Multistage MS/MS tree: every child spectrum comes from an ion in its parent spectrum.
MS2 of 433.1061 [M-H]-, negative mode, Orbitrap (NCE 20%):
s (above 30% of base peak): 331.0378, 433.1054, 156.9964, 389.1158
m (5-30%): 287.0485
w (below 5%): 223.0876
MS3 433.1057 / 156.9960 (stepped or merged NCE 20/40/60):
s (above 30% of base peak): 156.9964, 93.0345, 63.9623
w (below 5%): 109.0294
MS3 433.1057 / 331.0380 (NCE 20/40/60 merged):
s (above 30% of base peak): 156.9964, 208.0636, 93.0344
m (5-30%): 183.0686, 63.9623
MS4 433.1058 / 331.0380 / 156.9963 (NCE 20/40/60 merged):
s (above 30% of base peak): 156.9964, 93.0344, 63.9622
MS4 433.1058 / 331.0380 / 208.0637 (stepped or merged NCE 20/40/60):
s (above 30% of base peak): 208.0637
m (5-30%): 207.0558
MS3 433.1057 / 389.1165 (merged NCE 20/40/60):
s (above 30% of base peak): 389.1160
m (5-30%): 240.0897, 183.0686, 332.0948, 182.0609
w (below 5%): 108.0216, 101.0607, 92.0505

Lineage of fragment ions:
C20H21N2O7S-, minus C14H16N2O4 gives C6H5O3S-
C20H21N2O7S-, minus C5H10O2 gives C15H11N2O5S-, minus C9H6N2O2 gives C6H5O3S-
C20H21N2O7S-, minus CO2 gives C19H21N2O5S-
1. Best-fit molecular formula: C20H22N2O7S
2. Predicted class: Benzoic acids and derivatives
3. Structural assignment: CC(C)(C)C(=O)Oc1ccc(S(=O)(=O)Nc2ccccc2C(=O)NCC(=O)O)cc1
4. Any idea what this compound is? Sivelestat
